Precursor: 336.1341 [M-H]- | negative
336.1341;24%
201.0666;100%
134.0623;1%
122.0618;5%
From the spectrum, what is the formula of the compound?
C19H19N3O3
Please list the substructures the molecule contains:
amide; benzene ring; pyridine
Compound:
N-[(4,6-dimethyl-2-oxo-1,2-dihydropyridin-3-yl)methyl]-5-methyl-3-phenyl-1,2-oxazole-4-carboxamide
What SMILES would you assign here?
Cc1cc(C)c(CNC(=O)c2c(-c3ccccc3)noc2C)c(=O)[nH]1
MS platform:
Bruker timsTOF Pro 2
Collision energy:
20 eV
Collision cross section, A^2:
261.6
